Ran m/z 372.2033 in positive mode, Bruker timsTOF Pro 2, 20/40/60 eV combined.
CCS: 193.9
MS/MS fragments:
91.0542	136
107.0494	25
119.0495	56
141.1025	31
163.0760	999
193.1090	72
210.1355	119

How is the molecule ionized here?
[M+H]+
exact_mass_neutral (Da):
371.1957
Precursor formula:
C19H26N5O3+
Fragment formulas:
210.1355 C9H16N5O+, 193.1090 C9H13N4O+, 163.0760 C10H11O2+, 141.1025 C7H13N2O+, 119.0495 C8H7O+, 91.0542 C7H7+
MolecularFormula:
C19H25N5O3
Substructures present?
urea; benzene ring; piperidine
Which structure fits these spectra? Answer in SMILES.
CC(NC(=O)N1CCCC(Cn2ccnn2)C1)c1ccc2c(c1)OCCO2
